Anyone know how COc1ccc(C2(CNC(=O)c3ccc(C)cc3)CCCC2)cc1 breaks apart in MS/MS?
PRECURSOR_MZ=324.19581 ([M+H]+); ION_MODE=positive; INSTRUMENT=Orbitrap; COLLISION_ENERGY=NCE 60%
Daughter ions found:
44.01292 32; 81.06951 49; 91.05385 114; 93.06951 213; 109.06439 49; 119.04879 640; 121.06441 999; 136.07533 66
